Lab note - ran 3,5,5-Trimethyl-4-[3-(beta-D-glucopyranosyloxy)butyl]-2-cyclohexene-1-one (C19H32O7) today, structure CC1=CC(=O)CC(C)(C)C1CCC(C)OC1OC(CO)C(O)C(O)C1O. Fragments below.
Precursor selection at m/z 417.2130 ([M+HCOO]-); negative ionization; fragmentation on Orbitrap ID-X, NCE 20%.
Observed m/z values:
**Big peaks (30-100%)** 44.9978 [CHO2-]
**Mid-size peaks (5-30%)** 371.2056 [C19H31O7-]	417.2108
**Small peaks (0-5%)** 161.0451 [C6H9O5-]
